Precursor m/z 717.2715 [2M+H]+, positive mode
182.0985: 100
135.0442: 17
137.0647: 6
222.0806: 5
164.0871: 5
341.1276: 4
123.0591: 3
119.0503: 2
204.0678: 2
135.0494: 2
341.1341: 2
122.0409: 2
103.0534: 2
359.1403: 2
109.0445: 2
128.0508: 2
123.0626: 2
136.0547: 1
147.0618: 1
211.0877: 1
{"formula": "C19H19FN2O4", "smiles": "O=C(O)c1cccc(CNC(=O)N2CCOC(c3ccc(F)cc3)C2)c1", "instrument": "Bruker timsTOF Pro 2", "collision_energy": "60 eV", "ccs": "259.0"}
